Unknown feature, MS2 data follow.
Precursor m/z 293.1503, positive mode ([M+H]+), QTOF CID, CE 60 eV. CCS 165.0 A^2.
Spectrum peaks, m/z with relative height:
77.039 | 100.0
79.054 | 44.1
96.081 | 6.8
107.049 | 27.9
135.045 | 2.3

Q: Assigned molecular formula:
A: C15H20N2O4
Q: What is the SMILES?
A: C1CCN(C(=O)c2ccoc2C2CC2)CC1(O)CC(N)=O
